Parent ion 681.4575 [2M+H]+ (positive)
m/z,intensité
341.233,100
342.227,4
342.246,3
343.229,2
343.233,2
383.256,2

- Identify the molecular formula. C20H28N4O
- Instrument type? Bruker timsTOF Pro 2
- CE: 20 eV
- CCS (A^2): 267.0
